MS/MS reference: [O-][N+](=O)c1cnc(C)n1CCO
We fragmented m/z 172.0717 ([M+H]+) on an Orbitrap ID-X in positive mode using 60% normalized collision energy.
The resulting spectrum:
short (below 5%) at m/z 98.0470, 128.0450 [C4H6N3O2+].
medium (5-30%) at m/z 41.0258, 43.0176 [C2H3O+], 45.0333 [C2H5O+], 56.0366, 81.0443 [C4H5N2+], 111.0423 [C4H5N3O+].
tall (above 30% of base peak) at m/z 42.0336, 82.0521 [C4H6N2+].
